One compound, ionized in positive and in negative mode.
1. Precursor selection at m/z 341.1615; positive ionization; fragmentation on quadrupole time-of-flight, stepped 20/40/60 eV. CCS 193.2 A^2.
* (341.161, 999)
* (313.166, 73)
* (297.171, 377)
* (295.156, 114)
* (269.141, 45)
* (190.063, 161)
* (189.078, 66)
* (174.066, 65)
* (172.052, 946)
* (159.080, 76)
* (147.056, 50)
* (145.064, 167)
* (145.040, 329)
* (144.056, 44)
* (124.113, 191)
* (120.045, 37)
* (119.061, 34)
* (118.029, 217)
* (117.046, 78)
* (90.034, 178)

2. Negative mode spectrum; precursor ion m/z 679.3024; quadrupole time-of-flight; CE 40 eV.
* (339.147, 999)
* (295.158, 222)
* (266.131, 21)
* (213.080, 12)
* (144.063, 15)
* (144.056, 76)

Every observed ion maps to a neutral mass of 340.1542 from 341.1615 as [M+H]+, 340.1548 from 679.3024 as [2M-H]-.
What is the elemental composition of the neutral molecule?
C18H20N4O3
Major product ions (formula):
from the [M+H]+ precursor, 297.171 C17H21N4O+, 172.052 C9H6N3O+, 124.113 C8H14N+, 118.029 C7H4NO+, 90.034 C6H4N+
Top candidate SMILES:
O=C(O)C1CC2CCCCC2N1C(=O)c1ccc(-n2cncn2)cc1
Identify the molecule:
1-[4-(1H-1,2,4-triazol-1-yl)benzoyl]-octahydro-1H-indole-2-carboxylic acid
